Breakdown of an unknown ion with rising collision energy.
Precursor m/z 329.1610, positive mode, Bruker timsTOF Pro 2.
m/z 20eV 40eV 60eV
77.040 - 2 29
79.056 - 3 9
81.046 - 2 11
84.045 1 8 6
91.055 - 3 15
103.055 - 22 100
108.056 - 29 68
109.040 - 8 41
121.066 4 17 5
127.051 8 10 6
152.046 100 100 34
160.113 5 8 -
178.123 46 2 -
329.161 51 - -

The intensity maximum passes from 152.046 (C6H6N3O2+) at low energy to 103.055 (C8H7+) at high energy.
Q: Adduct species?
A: [M+H]+
Q: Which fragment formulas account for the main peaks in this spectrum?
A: 178.123 C11H16NO+, 152.046 C6H6N3O2+, 121.066 C8H9O+, 109.040 C5H5N2O+, 108.056 C5H6N3+, 103.055 C8H7+, 91.055 C7H7+, 81.046 C4H5N2+
Q: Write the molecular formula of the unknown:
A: C17H20N4O3
Q: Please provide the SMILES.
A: COc1nccc(NC(=O)N2CC(C)OC(c3ccccc3)C2)n1
